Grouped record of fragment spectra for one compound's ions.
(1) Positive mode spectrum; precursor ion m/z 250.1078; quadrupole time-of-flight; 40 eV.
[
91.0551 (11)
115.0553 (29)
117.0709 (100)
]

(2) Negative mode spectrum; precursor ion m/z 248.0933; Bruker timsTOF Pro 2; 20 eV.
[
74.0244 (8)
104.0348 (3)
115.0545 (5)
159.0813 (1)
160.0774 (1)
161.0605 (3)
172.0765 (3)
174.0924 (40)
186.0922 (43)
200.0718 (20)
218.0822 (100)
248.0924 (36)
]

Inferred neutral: 249.1005 from 250.1078 as [M+H]+; 249.1006 from 248.0933 as [M-H]-
Q: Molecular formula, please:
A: C13H15NO4
Q: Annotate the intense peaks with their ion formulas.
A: from the [M+H]+ precursor, 117.0709 C9H9+, 115.0553 C9H7+, 91.0551 C7H7+
Q: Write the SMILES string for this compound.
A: c1ccc2c(c1)CC(C(=O)NC(CO)C(=O)O)C2
